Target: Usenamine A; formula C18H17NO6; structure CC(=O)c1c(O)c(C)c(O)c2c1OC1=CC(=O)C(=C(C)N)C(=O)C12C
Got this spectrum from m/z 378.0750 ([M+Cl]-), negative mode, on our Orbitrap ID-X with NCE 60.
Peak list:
82.0292 21
231.0648 10
312.0500 100
